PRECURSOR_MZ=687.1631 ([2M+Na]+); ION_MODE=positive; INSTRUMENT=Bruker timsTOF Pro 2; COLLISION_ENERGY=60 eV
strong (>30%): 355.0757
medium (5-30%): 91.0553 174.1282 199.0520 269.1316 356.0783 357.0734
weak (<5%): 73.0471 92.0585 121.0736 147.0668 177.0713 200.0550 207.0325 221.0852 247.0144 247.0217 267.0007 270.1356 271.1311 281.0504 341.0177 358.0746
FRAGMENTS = 355.0757 C13H20N2NaO4S2+; 121.0736 C5H10N2Na+; 91.0553 C7H7+
FORMULA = C13H20N2O4S2
RDBE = 5
SMILES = CS(=O)(=O)NC1CCCN(S(=O)(=O)Cc2ccccc2)C1
